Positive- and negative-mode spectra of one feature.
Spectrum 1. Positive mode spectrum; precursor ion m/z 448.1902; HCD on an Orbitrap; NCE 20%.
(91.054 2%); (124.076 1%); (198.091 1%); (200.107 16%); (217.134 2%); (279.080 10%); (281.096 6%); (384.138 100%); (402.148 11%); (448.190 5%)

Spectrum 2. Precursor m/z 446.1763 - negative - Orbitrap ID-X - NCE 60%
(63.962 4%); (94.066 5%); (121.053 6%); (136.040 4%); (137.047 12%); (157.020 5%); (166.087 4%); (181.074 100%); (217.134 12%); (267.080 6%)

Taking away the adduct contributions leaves 447.1829 from 448.1902 as [M+H]+; 447.1836 from 446.1763 as [M-H]-.
Which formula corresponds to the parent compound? C22H29N3O5S. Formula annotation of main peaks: from the [M+H]+ precursor, 402.148 C20H24N3O4S+, 384.138 C20H22N3O3S+, 200.107 C13H14NO+. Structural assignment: CCOC(=O)c1c(C)[nH]c(C)c1S(=O)(=O)N1CCC(C(=O)NCc2ccccc2)CC1. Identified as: ETHYL 4-{[4-(BENZYLCARBAMOYL)PIPERIDIN-1-YL]SULFONYL}-2,5-DIMETHYL-1H-PYRROLE-3-CARBOXYLATE.
